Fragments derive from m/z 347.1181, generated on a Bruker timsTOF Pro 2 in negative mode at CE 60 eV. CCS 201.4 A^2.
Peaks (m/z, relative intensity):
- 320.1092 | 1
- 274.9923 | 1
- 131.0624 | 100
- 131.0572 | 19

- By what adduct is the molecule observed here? [M-H]-
- Determine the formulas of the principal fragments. 131.0624 C8H7N2-
- What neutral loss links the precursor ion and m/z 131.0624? C8H12N2O3S
- Assigned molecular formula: C16H20N4O3S
- What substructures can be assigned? amide, aniline nitrogen, sulfonamide, benzene ring, pyrazole
- Inferred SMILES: Cn1cc(CCC(=O)Nc2cccc3c2CCN3S(C)(=O)=O)cn1
